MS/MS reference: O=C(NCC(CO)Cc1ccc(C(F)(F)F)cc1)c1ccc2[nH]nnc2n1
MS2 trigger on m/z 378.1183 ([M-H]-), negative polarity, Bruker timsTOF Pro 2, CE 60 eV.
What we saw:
strong (>30%): 91.031 119.037
weak (<5%): 118.029
Collision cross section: 192.1
